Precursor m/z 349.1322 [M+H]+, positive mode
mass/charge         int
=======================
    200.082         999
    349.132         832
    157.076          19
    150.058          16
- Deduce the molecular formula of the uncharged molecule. C16H20N4O3S
- Fragmentation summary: 200.082 C11H10N3O+
- SMILES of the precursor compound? c1ccc(-n2ccnc2)c(CNC(=O)N(C)C2CCS(=O)(=O)C2)c1
- Which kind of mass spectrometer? Orbitrap ID-X
- CE: 20% (normalized)
